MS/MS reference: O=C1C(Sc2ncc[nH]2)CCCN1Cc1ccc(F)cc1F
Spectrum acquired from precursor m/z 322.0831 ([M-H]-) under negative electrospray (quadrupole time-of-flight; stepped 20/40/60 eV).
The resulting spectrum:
322.0829 : 37
99.0023 : 91
97.9950 : 100
96.9863 : 6
71.9916 : 2
70.9837 : 6
Collision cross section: 167.4
